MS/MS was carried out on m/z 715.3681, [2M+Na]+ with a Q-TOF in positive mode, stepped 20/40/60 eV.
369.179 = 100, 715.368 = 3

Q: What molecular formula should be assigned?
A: C19H26N2O4
Q: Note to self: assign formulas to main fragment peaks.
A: 369.179 C19H26N2NaO4+
